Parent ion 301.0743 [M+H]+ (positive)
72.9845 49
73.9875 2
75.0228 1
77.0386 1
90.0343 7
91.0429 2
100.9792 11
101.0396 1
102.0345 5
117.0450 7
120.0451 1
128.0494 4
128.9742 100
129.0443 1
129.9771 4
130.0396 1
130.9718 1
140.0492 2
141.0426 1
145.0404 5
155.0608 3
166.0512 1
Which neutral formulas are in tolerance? C16H13ClN2O2 (+1.6 ppm), C10H13F4N2O2P (+6.5 ppm), C13H17ClN2O2S (-9.7 ppm); 56 CHNOPSFCl formulas within 10 ppm
Elemental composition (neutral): C16H13ClN2O2
Annotate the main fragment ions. 128.9742 C5H2ClO2+, 100.9792 C4H2ClO+, 72.9845 C3H2Cl+
Count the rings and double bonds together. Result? 11
Structural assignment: N(C(=O)c1ccc(Cl)o1)(c1cccc(C#N)c1)C1CCC1
Any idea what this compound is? 5-chloro-N-(3-cyanophenyl)-N-cyclobutylfuran-2-carboxamide
Instrument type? Bruker timsTOF Pro 2
Collision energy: 60 eV
Collision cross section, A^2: 171.3
